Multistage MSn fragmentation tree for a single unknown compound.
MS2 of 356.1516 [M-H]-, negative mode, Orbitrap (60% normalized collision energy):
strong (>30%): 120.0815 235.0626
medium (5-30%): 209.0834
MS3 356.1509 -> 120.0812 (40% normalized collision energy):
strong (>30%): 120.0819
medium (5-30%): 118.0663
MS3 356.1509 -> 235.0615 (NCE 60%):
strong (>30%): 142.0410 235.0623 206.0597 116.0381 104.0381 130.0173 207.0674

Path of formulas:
C21H18N5O- -(C13H8N4O)-> C8H10N-
C21H18N5O- -(C8H11N)-> C13H7N4O-
Question: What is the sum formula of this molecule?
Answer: C21H19N5O
Question: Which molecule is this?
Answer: 1-(3,4-DIMETHYLPHENYL)-3-[2-(PYRIDIN-4-YL)IMIDAZO[1,2-A]PYRIDIN-3-YL]UREA
Question: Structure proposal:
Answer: c1c(NC(=O)Nc2c(-c3ccncc3)nc3ccccn23)ccc(C)c1C
